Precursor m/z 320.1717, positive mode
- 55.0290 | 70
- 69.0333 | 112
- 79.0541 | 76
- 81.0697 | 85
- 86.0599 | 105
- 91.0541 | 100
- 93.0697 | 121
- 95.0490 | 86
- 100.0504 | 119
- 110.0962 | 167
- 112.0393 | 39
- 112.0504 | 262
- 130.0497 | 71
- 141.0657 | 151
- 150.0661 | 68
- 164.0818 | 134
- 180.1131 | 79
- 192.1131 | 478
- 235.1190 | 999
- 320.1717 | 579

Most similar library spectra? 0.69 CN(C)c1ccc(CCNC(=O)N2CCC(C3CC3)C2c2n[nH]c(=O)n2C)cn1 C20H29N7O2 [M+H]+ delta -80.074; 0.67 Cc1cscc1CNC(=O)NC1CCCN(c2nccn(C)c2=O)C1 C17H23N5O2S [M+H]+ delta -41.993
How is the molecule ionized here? [M+H]+
Formula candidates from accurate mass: C15H21N5O3 (-0.1 ppm), C12H25ClF3N3O (+1.9 ppm), C10H22ClN9O (+2.6 ppm), C12H22FN5O4 (-3.6 ppm), C14H25NO7 (+4.1 ppm); 11 CHNOPSFCl formulas within 5 ppm
Which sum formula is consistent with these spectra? C15H21N5O3
Peak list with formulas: 235.1190 C11H15N4O2+; 192.1131 C10H14N3O+; 112.0504 C4H6N3O+
Calculate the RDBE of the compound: 8
Identify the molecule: 3-[3-cyclopropyl-1-(2-oxopyrrolidine-1-carbonyl)pyrrolidin-2-yl]-4-methyl-4,5-dihydro-1H-1,2,4-triazol-5-one
Structure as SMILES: Cn1c(C2C(C3CC3)CCN2C(=O)N2CCCC2=O)n[nH]c1=O
Instrument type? Orbitrap ID-X, MSn scans merged into one pseudo-MS2
Energy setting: merged NCE 15/20/40/60
